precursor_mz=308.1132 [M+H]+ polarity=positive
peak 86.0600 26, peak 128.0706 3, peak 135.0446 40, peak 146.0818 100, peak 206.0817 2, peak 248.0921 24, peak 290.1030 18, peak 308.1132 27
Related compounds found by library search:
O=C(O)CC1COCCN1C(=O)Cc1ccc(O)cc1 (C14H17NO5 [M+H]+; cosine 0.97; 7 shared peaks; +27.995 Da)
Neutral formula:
C15H17NO6
Which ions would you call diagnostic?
135.0446 = methylenedioxybenzyl or methoxybenzoyl
Sum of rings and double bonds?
8
Identify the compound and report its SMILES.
O=C(O)CC1COCCN1C(=O)Cc1ccc2c(c1)OCO2
Which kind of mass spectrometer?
Bruker timsTOF Pro 2
Which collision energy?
20 eV
Collision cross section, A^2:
167.0
